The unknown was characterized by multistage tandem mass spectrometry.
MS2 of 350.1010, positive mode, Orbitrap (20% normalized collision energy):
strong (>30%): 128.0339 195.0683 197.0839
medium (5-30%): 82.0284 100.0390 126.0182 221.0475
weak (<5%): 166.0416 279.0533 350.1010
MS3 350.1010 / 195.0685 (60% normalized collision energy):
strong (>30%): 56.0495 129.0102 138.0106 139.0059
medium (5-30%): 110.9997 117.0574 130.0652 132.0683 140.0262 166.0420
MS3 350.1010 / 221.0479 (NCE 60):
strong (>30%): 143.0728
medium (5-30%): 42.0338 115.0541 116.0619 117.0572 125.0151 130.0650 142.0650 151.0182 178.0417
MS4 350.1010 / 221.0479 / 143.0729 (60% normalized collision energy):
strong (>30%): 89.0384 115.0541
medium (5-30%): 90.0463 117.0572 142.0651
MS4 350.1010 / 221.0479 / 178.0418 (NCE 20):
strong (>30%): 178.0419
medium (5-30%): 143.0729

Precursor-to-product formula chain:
C15H17ClN5O3+, minus C5H5N3O3 gives C10H12ClN2+
C15H17ClN5O3+, minus C4H7N3O2 gives C11H10ClN2O+, minus CHClNO gives C10H9N+
C15H17ClN5O3+, minus C4H7N3O2 gives C11H10ClN2O+, minus CHNO gives C10H9ClN+
1. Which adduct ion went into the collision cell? [M+H]+
2. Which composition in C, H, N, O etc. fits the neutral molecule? C15H16ClN5O3
3. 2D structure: O=C(O)Cn1cc(C(=O)N2CCN(c3cccc(Cl)c3)CC2)nn1
